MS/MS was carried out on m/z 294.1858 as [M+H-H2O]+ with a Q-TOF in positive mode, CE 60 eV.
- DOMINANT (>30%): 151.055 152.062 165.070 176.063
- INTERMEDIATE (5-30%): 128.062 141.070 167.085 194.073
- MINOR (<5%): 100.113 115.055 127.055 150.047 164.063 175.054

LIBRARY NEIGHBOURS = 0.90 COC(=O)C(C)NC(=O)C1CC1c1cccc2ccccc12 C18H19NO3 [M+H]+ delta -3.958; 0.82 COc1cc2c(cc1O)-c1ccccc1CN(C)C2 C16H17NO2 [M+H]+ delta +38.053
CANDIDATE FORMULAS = C13H25N7S (-0.4 ppm), C20H25NO2 (+1.8 ppm), C9H25N7O5 (-8.4 ppm); 22 CHNOPSFCl formulas within 10 ppm
FORMULA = C20H25NO2
GROUPS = amide; alcohol; benzene ring
SMILES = CCN(CC(C)(C)O)C(=O)C1CC1c1cccc2ccccc12
NAME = N-ethyl-N-(2-hydroxy-2-methylpropyl)-2-(naphthalen-1-yl)cyclopropane-1-carboxamide
